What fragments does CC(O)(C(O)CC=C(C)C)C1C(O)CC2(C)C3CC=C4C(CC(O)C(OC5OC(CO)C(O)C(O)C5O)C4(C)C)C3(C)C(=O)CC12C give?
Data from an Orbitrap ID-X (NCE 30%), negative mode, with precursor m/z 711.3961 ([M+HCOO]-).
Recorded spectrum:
strong (>30%): 71.0135 101.0242 113.0242 161.0454
medium (5-30%): 59.0135 73.0292 85.0292 141.0920 143.0350 159.0299 503.3379 665.3890
